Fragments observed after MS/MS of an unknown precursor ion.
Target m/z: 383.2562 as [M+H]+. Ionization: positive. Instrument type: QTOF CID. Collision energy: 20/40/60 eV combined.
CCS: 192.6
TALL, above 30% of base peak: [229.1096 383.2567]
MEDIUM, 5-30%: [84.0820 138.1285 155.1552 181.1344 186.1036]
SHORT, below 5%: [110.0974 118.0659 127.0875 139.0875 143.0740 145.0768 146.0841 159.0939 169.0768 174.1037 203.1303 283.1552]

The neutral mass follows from [M+H]+ as 383.2562 - 1.0073 = 382.2489 Da.
We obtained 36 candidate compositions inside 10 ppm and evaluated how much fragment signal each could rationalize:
C13H32ClFN10 +1.4 ppm, 59%
C21H30N6O +2.1 ppm, 91%
C21H38N2S2 +3.4 ppm, 61%
C16H30F4N6 +5.5 ppm, 62%
C20H34N2O5 +5.6 ppm, 70%
Fragment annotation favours C21H30N6O, with a +2.1 ppm error and RDBE of 10.
Reading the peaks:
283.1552 C16H19N4O+, loss of C5H12N2
229.1096 C12H13N4O+, loss of C9H18N2
186.1036 C11H12N3+, loss of C10H19N3O
181.1344 C10H17N2O+, loss of C11H14N4
155.1552 C9H19N2+, loss of C12H12N4O
138.1285 C9H16N+, loss of C12H15N5O
84.0820 C5H10N+, loss of C16H21N5O; tetrahydropyridinium (piperidine type)
Substructure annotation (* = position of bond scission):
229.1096 *C(=O)NCc1ccc(-n2nc(C)cc2C)nc1
186.1036 *Cc1ccc(-n2nc(C)cc2C)nc1
181.1344 *C(=O)NC1CCN(CC2CC2)CC1
155.1552 *NC1CCN(CC2CC2)CC1
The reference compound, C1CC1CN1CCC(NC(=O)NCc2ccc(-n3nc(C)cc3C)nc2)CC1, has the formula C21H30N6O.
